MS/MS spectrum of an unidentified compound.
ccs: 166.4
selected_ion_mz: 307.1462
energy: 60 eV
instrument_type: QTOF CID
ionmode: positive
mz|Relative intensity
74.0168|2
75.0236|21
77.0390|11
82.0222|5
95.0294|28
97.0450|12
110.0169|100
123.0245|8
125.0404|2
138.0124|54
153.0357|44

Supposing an [M+H]+ ion, M works out to 307.1462 - 1.0073 = 306.1389 Da.
Of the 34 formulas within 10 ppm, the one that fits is C16H19FN2O3 (+3.1 ppm, RDBE 8).
Sub-formulas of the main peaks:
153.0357 C8H6FO2+, loss of C8H14N2O
138.0124 C7H3FO2+, loss of C9H17N2O
123.0245 C7H4FO+, loss of C9H16N2O2
110.0169 C6H3FO+, loss of C10H17N2O2
97.0450 C6H6F+, loss of C10H14N2O3
95.0294 C6H4F+, loss of C10H16N2O3
82.0222 C5H3F+, loss of C11H17N2O3
77.0390 C6H5+, loss of C10H15FN2O3; phenyl
Substructures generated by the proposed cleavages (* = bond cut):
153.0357 *C(=O)c1c(F)cccc1OC
138.0124 *Oc1cccc(F)c1C(*)=O
123.0245 *c1c(F)cccc1OC
110.0169 *Oc1cccc(F)c1*
Formula C16H19FN2O3 - structure COc1cccc(F)c1C(=O)N1CCCC2C(=O)N(C)CC21.
